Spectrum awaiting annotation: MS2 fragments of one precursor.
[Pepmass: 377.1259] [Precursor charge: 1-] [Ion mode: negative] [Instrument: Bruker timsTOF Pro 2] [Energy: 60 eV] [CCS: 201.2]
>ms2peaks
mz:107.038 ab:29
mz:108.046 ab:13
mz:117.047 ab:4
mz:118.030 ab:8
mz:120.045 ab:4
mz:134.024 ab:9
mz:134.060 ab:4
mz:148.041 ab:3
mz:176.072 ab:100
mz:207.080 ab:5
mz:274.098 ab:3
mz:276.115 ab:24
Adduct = [M-H]-
Formula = C20H18N4O4
Smiles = c1c(NC(=O)COc2ccc(N3CCCC3=O)cc2)cccc1-c1nnco1
